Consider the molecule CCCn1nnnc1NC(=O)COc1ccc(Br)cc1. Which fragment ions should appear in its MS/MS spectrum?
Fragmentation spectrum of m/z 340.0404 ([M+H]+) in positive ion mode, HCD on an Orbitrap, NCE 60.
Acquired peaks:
41.039 10
42.034 13
43.029 16
43.054 10
55.029 71
58.065 21
78.046 98
84.056 37
86.046 11
94.041 20
95.049 27
99.043 30
106.041 22
112.051 33
126.041 10
141.090 12
156.965 71
172.960 43
182.955 100
184.960 96
